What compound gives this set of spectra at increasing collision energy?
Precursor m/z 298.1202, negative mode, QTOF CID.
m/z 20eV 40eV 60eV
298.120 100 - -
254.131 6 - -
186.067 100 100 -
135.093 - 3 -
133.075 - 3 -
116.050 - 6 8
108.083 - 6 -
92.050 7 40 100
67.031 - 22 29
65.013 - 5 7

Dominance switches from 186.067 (C10H8N3O-) to 92.050 (C6H6N-) across the collision energy range.
adduct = [M-H]-
fragments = 186.067 C10H8N3O-, 92.050 C6H6N-, 67.031 C3H3N2-
formula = C16H17N3O3
smiles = O=C(O)c1cccc(NC(=O)c2ccn(C3CCCC3)n2)c1
